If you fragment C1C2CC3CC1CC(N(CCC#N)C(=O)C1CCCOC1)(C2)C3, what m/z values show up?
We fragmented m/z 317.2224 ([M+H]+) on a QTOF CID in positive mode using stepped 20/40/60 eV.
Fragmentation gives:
# minor, below 5%
79.0551 77.0394
# intermediate, 5-30%
317.2237 93.0707 107.0863
# dominant, above 30% of base peak
135.1180
